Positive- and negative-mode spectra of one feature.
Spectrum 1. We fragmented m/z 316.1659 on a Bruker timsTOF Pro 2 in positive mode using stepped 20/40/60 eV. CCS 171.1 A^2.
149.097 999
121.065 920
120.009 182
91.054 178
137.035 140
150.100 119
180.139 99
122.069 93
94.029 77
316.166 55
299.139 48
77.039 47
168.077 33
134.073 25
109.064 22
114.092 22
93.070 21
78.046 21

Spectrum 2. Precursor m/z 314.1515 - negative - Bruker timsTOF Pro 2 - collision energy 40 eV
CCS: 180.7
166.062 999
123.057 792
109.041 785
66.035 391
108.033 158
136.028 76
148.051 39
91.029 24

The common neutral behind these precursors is 315.1586 from 316.1659 as [M+H]+; 315.1588 from 314.1515 as [M-H]-.
- Candidate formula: C17H21N3O3
- Assign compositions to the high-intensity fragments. from the [M+H]+ precursor, 149.097 C10H13O+, 137.035 C6H5N2O2+, 121.065 C8H9O+, 120.009 C6H2NO2+, 91.054 C7H7+
- Inferred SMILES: COc1ccc(CC(C)N(C)C(=O)c2cc(C(N)=O)c[nH]2)cc1
- Name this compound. N2-[1-(4-methoxyphenyl)propan-2-yl]-N2-methyl-1H-pyrrole-2,4-dicarboxamide
